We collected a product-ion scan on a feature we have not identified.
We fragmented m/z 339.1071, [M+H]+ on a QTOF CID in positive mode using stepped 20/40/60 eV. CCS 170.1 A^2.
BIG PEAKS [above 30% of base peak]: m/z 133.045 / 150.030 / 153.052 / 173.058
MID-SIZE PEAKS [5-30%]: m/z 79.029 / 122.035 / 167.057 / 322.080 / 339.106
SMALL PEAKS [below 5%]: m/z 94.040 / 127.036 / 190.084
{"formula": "C15H13F3N4O2", "smiles": "CC(NC(=O)c1nccnc1C(N)=O)c1ccccc1C(F)(F)F"}
